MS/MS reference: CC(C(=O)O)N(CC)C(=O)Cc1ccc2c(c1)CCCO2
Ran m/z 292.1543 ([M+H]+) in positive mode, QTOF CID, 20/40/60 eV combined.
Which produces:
292.1540 4 C16H22NO4+
147.0813 100 C10H11O+
119.0499 19 C8H7O+
118.0871 64 C5H12NO2+
91.0549 24 C7H7+
72.0810 21 C4H10N+
